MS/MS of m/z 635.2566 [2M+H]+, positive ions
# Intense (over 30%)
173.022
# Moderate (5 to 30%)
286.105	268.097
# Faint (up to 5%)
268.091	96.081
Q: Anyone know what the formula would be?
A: C15H18F3NO3
Q: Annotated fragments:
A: 286.105 C14H15F3NO2+
Q: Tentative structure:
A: COC1(CO)CCN(C(=O)c2cccc(C(F)(F)F)c2)CC1
Q: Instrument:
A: Bruker timsTOF Pro 2
Q: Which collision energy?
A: 60 eV
Q: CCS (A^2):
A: 241.0
